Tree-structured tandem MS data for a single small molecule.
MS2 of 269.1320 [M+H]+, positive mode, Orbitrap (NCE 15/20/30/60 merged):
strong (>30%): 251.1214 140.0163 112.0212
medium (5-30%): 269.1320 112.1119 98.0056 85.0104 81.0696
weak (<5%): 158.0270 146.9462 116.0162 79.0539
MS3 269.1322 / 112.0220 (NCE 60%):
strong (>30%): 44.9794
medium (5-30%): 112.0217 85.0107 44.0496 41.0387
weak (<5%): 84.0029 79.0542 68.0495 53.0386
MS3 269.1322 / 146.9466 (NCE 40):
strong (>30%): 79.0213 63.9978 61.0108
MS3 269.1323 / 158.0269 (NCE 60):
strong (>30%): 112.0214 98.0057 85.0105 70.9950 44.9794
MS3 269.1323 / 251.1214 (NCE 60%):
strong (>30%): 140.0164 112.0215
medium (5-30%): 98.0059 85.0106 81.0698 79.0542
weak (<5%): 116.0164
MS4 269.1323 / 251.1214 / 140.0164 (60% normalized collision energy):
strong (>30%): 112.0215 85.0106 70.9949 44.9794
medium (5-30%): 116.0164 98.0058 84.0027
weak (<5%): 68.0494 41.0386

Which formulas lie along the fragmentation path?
C13H21N2O2S+, minus C8H15NO2 gives C5H6NS+
C13H21N2O2S+, minus H2O gives C13H19N2OS+, minus C7H13N gives C6H6NOS+
formula	C13H20N2O2S
smiles	C(Cc1cscn1)C(=O)N(C)CC1(O)CCCC1
